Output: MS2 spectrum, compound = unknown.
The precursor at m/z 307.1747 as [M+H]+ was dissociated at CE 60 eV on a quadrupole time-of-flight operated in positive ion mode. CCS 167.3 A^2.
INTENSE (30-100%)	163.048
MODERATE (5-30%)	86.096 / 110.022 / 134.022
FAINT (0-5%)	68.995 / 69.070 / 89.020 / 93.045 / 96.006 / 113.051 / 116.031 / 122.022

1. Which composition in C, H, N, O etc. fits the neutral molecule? C13H21F3N4O
2. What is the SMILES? CCC(C)C(N)C(=O)N(C)Cc1cn(C)nc1C(F)(F)F
